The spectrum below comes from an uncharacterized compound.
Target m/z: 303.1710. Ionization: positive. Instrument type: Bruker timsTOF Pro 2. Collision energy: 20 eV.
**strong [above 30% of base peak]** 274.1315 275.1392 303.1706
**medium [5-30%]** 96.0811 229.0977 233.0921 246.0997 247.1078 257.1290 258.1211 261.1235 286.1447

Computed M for [M+H]+: 303.1710 - 1.0073 = 302.1637
Got 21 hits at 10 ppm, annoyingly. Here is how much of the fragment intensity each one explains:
C10H22N8OS 0.0 ppm, 94%
C17H22N2O3 +2.3 ppm, 94%
C12H23ClN6O +5.1 ppm, 94%
Equal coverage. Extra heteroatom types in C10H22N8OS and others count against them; C17H22N2O3 stands (+2.3 ppm, RDBE 8).
Fragment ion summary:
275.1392 C15H19N2O3+, loss of ethylene (C2H4)
274.1315 C15H18N2O3+, loss of C2H5
261.1235 C14H17N2O3+, loss of C3H6
247.1078 C13H15N2O3+, loss of C4H8
233.0921 C12H13N2O3+, loss of C5H10
These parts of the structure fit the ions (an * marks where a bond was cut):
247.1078 *C(*)(C#N)C(=O)Nc1ccc(OCC)c(OCC)c1
Formula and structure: C17H22N2O3; CCOc1ccc(NC(=O)C2(C#N)CCCC2)cc1OCC
